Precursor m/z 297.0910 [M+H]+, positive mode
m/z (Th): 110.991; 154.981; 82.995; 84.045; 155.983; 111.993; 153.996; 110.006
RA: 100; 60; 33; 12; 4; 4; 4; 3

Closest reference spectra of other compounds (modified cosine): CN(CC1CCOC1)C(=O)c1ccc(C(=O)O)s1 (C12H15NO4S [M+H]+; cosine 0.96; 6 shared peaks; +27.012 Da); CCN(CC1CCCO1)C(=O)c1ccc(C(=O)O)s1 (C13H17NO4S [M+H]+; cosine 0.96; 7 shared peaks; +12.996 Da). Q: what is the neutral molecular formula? C13H16N2O4S. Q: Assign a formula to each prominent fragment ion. 154.981 C6H3O3S+, 153.996 C6H4NO2S+, 110.991 C5H3OS+, 110.006 C5H4NS+, 84.045 C4H6NO+, 82.995 C4H3S+. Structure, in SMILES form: CC(C)N1CCC(NC(=O)c2ccc(C(=O)O)s2)C1=O. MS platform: Bruker timsTOF Pro 2. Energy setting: 60 eV. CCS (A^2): 168.1.
